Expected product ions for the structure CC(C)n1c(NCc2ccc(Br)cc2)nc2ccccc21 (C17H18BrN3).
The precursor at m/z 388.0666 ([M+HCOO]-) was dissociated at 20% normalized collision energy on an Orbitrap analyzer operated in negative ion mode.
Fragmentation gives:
44.9981;18.2 / 300.0144;8.3 / 342.0612;100.0
